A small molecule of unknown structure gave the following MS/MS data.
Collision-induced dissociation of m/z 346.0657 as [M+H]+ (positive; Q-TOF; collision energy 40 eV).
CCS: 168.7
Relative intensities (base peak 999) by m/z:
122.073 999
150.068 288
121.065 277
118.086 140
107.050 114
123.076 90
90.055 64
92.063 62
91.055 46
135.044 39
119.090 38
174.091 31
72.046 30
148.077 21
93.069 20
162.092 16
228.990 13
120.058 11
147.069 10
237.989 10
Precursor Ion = C14H21BrNO4+
Diagnostic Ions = 91.055 = benzyl/tropylium
Formula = C14H20BrNO4
Groups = amide; alcohol; methoxy; benzene ring; aryl bromide
Smiles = CCOCC(=O)N(C)C(CO)c1cc(OC)ccc1Br
